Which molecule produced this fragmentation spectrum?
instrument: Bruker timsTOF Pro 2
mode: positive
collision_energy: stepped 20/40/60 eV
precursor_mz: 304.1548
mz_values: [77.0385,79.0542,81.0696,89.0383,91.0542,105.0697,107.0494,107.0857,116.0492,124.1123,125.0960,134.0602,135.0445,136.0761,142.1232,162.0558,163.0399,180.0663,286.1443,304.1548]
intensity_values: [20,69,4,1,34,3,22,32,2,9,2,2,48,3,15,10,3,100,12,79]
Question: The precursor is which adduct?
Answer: [M+H]+
Question: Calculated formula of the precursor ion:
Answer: C17H22NO4+
Question: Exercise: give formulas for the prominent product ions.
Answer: 180.0663 C9H10NO3+; 142.1232 C8H16NO+; 135.0445 C8H7O2+; 107.0857 C8H11+; 107.0494 C7H7O+; 91.0542 C7H7+; 79.0542 C6H7+; 77.0385 C6H5+
Question: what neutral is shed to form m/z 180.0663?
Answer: C8H12O
Question: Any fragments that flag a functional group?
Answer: 91.0542 = benzyl/tropylium; 77.0385 = phenyl
Question: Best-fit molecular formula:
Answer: C17H21NO4
Question: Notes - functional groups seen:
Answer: carboxylic acid; amide; alcohol; benzene ring
Question: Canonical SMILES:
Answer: O=C(Cc1ccc(C(=O)O)cc1)NC1CC2CCC(C1)C2O
Question: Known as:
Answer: 4-({[(1R,3R,5S,8S)-8-hydroxybicyclo[3.2.1]octan-3-yl]carbamoyl}methyl)benzoic acid
